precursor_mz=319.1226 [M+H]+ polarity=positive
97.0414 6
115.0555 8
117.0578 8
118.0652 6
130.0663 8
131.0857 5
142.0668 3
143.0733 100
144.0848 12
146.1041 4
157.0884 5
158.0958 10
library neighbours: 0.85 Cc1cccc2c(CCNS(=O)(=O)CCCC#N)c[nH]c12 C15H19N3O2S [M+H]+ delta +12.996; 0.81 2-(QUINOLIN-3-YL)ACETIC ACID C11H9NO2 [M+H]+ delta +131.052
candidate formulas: C15H18N4O2S (+0.9 ppm), C12H17ClF2N6 (-5.7 ppm), C12H24F2O3S2 (+5.8 ppm), C9H23ClN4O4S (+7.8 ppm); 59 CHNOPSFCl formulas within 10 ppm
formula: C15H18N4O2S
smiles: Cc1cccc2[nH]cc(CCNS(=O)(=O)c3cnn(C)c3)c12
instrument: Bruker timsTOF Pro 2
collision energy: 60 eV
ccs: 242.2
